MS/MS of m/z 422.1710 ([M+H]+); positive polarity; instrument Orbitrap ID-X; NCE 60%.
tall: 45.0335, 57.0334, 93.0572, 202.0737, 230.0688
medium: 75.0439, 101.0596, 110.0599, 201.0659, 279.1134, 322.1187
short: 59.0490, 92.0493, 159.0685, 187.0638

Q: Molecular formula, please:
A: C23H23N3O5
Q: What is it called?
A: GPR84 antagonist 8
Q: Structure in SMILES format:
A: c1cccnc1COc1ccc2c(c1)CCn1c-2cc(OCC2COCCO2)nc1=O
